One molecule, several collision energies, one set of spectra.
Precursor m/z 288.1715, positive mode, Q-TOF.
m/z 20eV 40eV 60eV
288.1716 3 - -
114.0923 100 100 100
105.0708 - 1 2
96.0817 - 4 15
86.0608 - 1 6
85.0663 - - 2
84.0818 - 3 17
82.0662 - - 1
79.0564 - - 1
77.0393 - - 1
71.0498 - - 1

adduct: [M+H]+
formula: C16H21N3O2
smiles: Cc1ccccc1Cc1noc(CN2CCCC(O)C2)n1
